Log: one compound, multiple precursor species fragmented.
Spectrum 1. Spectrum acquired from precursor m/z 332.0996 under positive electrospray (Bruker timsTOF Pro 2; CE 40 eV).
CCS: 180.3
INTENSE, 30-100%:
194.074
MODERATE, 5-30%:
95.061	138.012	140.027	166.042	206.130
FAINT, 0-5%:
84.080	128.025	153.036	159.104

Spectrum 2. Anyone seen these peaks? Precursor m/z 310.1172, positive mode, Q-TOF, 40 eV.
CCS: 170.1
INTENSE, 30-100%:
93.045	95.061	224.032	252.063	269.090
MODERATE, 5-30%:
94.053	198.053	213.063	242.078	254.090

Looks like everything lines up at 309.1104 from 332.0996 as [M+Na]+, 309.1099 from 310.1172 as [M+H]+ neutral.
formula: C15H14F3N3O
fragments: from the [M+H]+ precursor, 254.090 C12H11F3N3+; 198.053 C10H7F3N+; 95.061 C5H7N2+; 94.053 C5H6N2+; 93.045 C5H5N2+
smiles: c1cc(N(CC)C(=O)c2ccnc(C)n2)ccc1C(F)(F)F
